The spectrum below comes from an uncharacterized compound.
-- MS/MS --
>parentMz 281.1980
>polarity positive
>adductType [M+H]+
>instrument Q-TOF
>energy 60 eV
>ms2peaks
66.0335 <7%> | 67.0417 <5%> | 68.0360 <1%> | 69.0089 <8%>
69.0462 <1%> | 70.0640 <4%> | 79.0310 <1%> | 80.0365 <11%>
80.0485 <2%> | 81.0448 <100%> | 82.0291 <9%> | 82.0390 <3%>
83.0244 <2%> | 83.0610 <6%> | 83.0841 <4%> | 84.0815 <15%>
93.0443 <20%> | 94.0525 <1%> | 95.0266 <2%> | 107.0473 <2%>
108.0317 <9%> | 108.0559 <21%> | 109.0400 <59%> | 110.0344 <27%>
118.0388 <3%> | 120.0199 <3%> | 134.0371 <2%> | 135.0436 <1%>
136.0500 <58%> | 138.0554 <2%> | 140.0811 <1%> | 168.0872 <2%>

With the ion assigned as [M+H]+, the free molecule has mass 281.1980 - 1.0073 = 280.1907.
Got 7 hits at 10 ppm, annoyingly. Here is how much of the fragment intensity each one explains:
C11H25FN4O3 -1.2 ppm, 7%
C14H24N4O2 +2.8 ppm, 98%
C12H29N2O3P -3.1 ppm, 15%
C9H25ClN8 +5.9 ppm, 26%
C11H28N4O2S -9.2 ppm, 7%
m/z 69.0089 -> C2HN2O+ (from C14H24N4O2); no match within C9H25ClN8.
Assigned: C14H24N4O2; ppm error +2.8; rings + double bonds 5.
Annotated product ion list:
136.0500 C6H6N3O+, loss of C8H19NO
110.0344 C4H4N3O+, loss of C10H21NO
109.0400 C5H5N2O+, loss of C9H20N2O
108.0559 C5H6N3+, loss of C9H19NO2
93.0443 C5H5N2+, loss of C9H20N2O2
84.0815 C5H10N+, loss of C9H15N3O2
82.0291 C4H4NO+, loss of C10H21N3O
81.0448 C4H5N2+, loss of C10H20N2O2
80.0365 C4H4N2+, loss of C10H21N2O2
Here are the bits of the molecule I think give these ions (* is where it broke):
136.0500 *CCn1cc(NC(*)=O)cn1
110.0344 *C(=O)Nc1cnn(*)c1
109.0400 *OCCn1cc(*)cn1
108.0559 *CCn1cc(N*)cn1
With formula C14H24N4O2, the structure that explains the spectrum is COCCn1cc(NC(=O)N(C)C(C)C2(C)CC2)cn1.
